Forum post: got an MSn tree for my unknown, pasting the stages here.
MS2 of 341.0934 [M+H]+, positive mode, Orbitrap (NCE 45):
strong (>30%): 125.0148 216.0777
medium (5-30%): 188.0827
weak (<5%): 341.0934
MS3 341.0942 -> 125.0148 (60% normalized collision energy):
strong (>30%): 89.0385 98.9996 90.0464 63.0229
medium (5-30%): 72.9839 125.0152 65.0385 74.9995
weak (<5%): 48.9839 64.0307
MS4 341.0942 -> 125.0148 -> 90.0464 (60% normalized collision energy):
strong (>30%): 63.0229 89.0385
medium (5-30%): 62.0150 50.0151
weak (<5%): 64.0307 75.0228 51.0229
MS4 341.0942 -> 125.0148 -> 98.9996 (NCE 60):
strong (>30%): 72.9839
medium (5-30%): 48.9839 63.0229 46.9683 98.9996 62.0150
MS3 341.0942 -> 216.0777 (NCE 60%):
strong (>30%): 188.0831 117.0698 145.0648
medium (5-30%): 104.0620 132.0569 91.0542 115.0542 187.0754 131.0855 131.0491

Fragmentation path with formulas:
C20H18ClO3+ -(C13H12O3)-> C7H6Cl+ -(Cl)-> C7H6+
C20H18ClO3+ -(C13H12O3)-> C7H6Cl+ -(C2H2)-> C5H4Cl+
C20H18ClO3+ -(C7H6Cl)-> C13H12O3+
FORMULA	C20H17ClO3
SMILES	O=c1oc2cc(OCc3ccccc3Cl)ccc2c2c1CCCC2
